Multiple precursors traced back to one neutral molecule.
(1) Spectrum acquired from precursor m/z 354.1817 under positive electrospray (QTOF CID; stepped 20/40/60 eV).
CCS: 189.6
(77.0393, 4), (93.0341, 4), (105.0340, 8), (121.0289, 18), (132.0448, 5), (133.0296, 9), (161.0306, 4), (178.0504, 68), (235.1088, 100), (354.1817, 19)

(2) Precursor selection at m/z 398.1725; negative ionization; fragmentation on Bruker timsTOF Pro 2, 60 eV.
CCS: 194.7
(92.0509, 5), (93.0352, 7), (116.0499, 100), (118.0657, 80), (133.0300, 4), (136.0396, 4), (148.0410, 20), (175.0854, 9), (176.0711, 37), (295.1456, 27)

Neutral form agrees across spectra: 353.1744 from 354.1817 as [M+H]+; 353.1743 from 398.1725 as [M+HCOO]-.
Question: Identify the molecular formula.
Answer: C20H23N3O3
Question: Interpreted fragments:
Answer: from the [M+H]+ precursor, 235.1088 C12H15N2O3+, 178.0504 C9H8NO3+, 133.0296 C8H5O2+, 121.0289 C7H5O2+, 105.0340 C7H5O+
Question: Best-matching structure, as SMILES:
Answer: CC(CNC(=O)c1cccc(OCC(N)=O)c1)N1CCc2ccccc21
